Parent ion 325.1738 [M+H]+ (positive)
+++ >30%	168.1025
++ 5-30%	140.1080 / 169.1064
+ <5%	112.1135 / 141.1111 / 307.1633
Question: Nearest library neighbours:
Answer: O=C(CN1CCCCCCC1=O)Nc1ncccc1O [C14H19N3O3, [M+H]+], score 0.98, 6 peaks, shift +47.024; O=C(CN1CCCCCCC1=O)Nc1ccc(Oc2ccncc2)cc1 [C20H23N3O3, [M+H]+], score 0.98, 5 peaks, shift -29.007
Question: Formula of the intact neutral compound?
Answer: C14H23F3N2O3
Question: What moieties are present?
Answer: amide, lactam, alcohol, trifluoromethyl
Question: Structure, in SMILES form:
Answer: CCC(NC(=O)CN1CCCCCCC1=O)C(O)C(F)(F)F
Question: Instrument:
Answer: Bruker timsTOF Pro 2
Question: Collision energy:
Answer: 20 eV
Question: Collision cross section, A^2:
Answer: 241.8
